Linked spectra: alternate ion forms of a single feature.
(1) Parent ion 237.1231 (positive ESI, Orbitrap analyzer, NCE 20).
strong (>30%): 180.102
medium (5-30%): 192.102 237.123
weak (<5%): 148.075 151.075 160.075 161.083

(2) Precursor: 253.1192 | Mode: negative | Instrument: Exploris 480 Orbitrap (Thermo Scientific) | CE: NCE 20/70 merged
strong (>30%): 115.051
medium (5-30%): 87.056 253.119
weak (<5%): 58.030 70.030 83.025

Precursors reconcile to 254.1264 from 237.1231 as [M+H-H2O]+; 254.1265 from 253.1192 as [M-H]-.
Q: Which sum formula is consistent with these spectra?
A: C12H18N2O4
Q: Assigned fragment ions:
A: from the [M+H-H2O]+ precursor, 192.102 C11H14NO2+; 180.102 C10H14NO2+; 148.075 C9H10NO+
Q: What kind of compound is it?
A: Benzene and substituted derivatives / Methoxybenzenes
Q: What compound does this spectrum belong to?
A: midodrine
Q: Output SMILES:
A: COc1ccc(OC)c(C(O)CNC(=O)CN)c1
